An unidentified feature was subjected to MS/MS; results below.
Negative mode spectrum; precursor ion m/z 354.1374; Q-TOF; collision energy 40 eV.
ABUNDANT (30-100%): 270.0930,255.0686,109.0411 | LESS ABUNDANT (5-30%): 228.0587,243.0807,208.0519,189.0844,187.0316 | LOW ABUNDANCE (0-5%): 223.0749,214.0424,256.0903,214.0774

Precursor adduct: [M-H]-. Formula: C18H18FN5O2. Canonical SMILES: Cc1cc(C)n(-c2ccc(C(=O)NCc3nnc(C4CC4)o3)cc2F)n1.
